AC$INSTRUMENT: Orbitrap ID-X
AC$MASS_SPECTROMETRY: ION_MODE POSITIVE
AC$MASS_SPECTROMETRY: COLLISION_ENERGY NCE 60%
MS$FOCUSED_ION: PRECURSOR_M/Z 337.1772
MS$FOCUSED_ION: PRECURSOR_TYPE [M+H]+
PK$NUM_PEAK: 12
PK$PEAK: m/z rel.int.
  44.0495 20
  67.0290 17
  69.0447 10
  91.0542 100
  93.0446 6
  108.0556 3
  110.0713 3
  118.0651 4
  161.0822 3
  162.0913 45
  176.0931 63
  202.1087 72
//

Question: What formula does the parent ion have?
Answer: C18H21N6O+
Question: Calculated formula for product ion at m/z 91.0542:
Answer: C7H7+
Question: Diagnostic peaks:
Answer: 91.0542 = benzyl/tropylium
Question: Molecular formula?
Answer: C18H20N6O
Question: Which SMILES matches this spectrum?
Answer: Cc1nc(NCCNC(=O)Cc2ccccc2)cc(-n2cccn2)n1
